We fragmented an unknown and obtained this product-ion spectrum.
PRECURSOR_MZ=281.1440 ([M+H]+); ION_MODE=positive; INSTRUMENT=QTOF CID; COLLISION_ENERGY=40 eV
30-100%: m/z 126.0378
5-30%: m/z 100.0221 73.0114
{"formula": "C13H20N4OS", "smiles": "Cc1csc(C(C)NCc2nc(C(C)(C)C)no2)n1", "name": "[(3-tert-butyl-1,2,4-oxadiazol-5-yl)methyl][1-(4-methyl-1,3-thiazol-2-yl)ethyl]amine"}
